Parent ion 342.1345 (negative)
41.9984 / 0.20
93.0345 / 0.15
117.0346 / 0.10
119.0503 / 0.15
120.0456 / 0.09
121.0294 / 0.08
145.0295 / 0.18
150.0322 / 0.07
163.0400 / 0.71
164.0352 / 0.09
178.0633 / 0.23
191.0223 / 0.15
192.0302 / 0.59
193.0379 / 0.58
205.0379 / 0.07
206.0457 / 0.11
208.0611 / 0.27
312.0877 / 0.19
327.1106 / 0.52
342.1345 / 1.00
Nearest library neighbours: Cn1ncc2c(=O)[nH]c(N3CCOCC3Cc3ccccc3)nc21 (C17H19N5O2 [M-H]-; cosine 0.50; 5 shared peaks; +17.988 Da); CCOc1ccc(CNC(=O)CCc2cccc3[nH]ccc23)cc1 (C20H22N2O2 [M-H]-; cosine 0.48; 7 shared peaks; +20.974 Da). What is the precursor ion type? [M-H]-. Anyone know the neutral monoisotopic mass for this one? 343.1420. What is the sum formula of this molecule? C19H21NO5. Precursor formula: C19H20NO5-. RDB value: 10. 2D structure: COc1cc(C=CC(=O)NCCc2ccc(O)cc2)cc(OC)c1O. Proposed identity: N-Trans-Sinapoyltyramine. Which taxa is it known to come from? Raphanus sativus, Lindera glauca. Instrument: Orbitrap ID-X, MSn scans merged into one pseudo-MS2. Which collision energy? merged NCE 20/30/40/45/60.
